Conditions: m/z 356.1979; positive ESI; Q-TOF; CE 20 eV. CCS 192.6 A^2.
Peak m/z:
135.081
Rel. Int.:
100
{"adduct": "[M+H]+", "formula": "C20H25N3O3", "smiles": "COc1ccc(CN(C)CC(=O)Nc2ccc(NC(C)=O)cc2)cc1C"}
